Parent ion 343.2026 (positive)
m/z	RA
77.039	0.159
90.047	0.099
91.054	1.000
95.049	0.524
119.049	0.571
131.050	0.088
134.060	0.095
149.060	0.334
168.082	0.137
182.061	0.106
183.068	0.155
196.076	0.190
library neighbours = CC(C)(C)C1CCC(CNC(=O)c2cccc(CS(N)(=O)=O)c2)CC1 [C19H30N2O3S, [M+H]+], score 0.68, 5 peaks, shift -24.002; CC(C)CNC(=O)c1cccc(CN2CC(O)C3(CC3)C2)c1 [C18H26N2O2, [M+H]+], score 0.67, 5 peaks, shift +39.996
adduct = [M+H]+
formula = C20H26N2O3
groups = amide, methoxy, tertiary amine, benzene ring, pyrrolidine, furan
smiles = COCc1ccccc1C(=O)NCC(c1ccc(C)o1)N1CCCC1
name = 2-(methoxymethyl)-N-[2-(5-methylfuran-2-yl)-2-(pyrrolidin-1-yl)ethyl]benzamide
instrument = Bruker timsTOF Pro 2
collision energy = 60 eV
ccs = 183.6
